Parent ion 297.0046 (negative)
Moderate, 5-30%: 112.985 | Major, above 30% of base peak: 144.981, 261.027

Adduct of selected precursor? [M+Cl]-
Which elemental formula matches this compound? C9H11ClN2O5
Assign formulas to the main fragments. 261.027 C9H10ClN2O5-; 144.981 C4H2ClN2O2-
What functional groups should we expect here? alcohol; pyrimidine; aryl chloride
Give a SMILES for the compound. c1(Cl)cn(C2CC(O)C(CO)O2)c(=O)[nH]c1=O
Molecule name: 5-Chloro-2'-deoxyuridine
Instrument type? Orbitrap ID-X
Energy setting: NCE 15%
